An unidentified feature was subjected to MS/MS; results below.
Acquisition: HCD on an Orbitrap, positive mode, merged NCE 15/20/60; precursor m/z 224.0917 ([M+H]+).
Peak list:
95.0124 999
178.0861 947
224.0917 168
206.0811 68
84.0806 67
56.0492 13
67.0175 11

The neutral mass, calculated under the [M+H]+ assumption, is 224.0917 - 1.0073 = 223.0844 Da.
Within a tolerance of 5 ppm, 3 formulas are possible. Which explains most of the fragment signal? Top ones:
C11H13NO4 -0.2 ppm, 100%
C9H15F2NOS +0.8 ppm, 7%
C6H14ClN5O2 +3.7 ppm, 52%
Chosen: C11H13NO4. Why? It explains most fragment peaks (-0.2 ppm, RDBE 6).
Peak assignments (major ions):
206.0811 C11H12NO3+, loss of water (H2O)
178.0861 C10H12NO2+, loss of formic acid (or H2O + CO) (CH2O2)
95.0124 C5H3O2+, loss of C6H11NO2
84.0806 C5H10N+, loss of C6H4O4; tetrahydropyridinium (piperidine type)
Rough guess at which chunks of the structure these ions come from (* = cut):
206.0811 *C(=O)C1CCCCN1C(=O)c1ccco1
178.0861 *C1CCCCN1C(=O)c1ccco1
95.0124 *C(=O)c1ccco1
84.0806 *C1CCCCN1*
It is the C11H13NO4 compound drawn as O=C(O)C1CCCCN1C(=O)c1ccco1.
